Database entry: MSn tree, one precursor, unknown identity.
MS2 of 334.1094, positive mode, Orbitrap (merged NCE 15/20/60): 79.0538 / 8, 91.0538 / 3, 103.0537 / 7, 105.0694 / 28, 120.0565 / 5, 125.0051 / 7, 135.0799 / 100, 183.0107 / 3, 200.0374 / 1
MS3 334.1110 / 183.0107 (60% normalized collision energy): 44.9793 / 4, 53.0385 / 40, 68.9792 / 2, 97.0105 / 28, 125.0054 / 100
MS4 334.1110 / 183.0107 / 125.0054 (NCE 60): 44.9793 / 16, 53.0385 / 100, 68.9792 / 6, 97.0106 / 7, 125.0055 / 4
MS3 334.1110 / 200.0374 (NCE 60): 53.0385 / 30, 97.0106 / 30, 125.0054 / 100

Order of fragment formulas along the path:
C17H20NO4S+, minus C9H13NO gives C8H7O3S+, minus C2H2O2 gives C6H5OS+
C17H20NO4S+, minus C9H10O gives C8H10NO3S+
Give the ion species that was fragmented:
[M+H]+
What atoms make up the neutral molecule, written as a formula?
C17H19NO4S
SMILES:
Cc1ccsc1C(=O)OCC(=O)NC(C)c1ccc(OC)cc1
